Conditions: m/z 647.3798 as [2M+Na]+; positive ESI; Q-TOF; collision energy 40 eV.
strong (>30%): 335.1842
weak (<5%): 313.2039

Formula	C18H24N4O
Rdbe	9
Smiles	O=C(CC1CC2CCC(C1)N2)NCc1cn2c(C)cccc2n1
Name	2-{8-azabicyclo[3.2.1]octan-3-yl}-N-({5-methylimidazo[1,2-a]pyridin-2-yl}methyl)acetamide
